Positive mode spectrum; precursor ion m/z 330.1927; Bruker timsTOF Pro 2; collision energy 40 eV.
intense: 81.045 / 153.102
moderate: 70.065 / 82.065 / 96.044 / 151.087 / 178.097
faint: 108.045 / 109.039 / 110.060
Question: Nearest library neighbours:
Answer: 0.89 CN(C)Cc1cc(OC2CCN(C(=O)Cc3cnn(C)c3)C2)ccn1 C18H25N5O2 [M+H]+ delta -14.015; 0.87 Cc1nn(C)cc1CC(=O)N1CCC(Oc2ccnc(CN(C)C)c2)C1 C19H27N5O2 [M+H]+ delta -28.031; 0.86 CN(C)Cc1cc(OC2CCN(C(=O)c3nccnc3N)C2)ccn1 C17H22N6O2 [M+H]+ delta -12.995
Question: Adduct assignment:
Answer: [M+H]+
Question: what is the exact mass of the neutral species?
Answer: 329.1852
Question: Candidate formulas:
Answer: C9H25ClFN9O (-0.1 ppm), C17H23N5O2 (+0.8 ppm), C12H24ClN9 (+3.4 ppm), C14H29F2NO3S (+5.5 ppm), C11H28ClN5O4 (+7.4 ppm); 26 CHNOPSFCl formulas within 10 ppm
Question: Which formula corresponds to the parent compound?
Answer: C17H23N5O2
Question: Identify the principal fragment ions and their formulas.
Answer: 153.102 C8H13N2O+, 81.045 C4H5N2+, 70.065 C4H8N+
Question: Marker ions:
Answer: 70.065 = pyrrolinium (proline/pyrrolidine immonium)
Question: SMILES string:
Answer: CN(C)Cc1cc(OC2CCN(C(=O)Cn3cccn3)C2)ccn1
